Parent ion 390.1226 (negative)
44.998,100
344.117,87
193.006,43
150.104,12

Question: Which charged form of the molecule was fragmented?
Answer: [M+HCOO]-
Question: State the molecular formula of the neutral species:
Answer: C18H20ClN3O2
Question: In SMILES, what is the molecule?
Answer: O=C(Cc1cc(Cl)cc2c1OCC2)N1CCCC(c2ccn[nH]2)C1
Question: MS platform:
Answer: Orbitrap ID-X
Question: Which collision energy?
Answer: 20% (normalized)
